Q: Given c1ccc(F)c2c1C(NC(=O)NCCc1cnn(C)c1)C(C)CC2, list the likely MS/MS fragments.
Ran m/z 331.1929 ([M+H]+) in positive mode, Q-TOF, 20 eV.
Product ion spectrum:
109.0763 ... 100.0 (C6H9N2+), 126.1030 ... 88.2 (C6H12N3+), 152.0824 ... 40.5 (C7H10N3O+), 163.0924 ... 68.8 (C11H12F+), 169.1089 ... 67.8 (C7H13N4O+), 331.1930 ... 34.0 (C18H24FN4O+)
CCS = 170.5
